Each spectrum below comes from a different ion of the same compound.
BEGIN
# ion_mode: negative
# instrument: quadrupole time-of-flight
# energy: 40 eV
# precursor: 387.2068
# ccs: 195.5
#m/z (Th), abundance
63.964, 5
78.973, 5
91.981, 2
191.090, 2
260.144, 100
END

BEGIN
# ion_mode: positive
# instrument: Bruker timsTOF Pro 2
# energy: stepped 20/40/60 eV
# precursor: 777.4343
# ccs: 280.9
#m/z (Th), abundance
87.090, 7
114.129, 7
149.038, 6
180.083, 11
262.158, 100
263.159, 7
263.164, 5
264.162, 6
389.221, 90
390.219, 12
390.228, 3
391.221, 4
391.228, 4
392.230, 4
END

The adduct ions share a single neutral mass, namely 388.2141 from 387.2068 as [M-H]-, 388.2135 from 777.4343 as [2M+H]+.
- Which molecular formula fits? C17H32N4O4S
- Annotate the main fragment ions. from the [M-H]- precursor, 260.144 C11H22N3O2S-, 78.973 HNO2S-, 63.964 O2S-
- Propose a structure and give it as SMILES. CN(C1CCCCC1)S(=O)(=O)N1CCN(C(=O)NC2CCOCC2)CC1
